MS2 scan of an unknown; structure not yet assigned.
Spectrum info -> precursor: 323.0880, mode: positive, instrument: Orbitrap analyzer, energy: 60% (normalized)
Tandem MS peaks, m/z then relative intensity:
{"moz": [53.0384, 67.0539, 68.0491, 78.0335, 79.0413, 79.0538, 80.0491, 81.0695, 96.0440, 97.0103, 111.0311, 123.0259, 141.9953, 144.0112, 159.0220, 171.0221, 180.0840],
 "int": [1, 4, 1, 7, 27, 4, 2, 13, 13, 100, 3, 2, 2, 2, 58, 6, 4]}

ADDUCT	[M+H]+
NEUTRAL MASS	322.0810
PRECURSOR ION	C15H19N2O2S2+
FRAGMENTS	180.0840 C10H14NS+, 171.0221 C6H7N2O2S+, 159.0220 C5H7N2O2S+, 97.0103 C5H5S+, 81.0695 C6H9+, 79.0538 C6H7+, 79.0413 C5H5N+, 78.0335 C5H4N+
FORMULA	C15H18N2O2S2
RDBE	8
GROUPS	sulfonamide, pyridine, thiophene
SMILES	O=S(=O)(NCC1(c2ccsc2)CCCC1)c1cccnc1
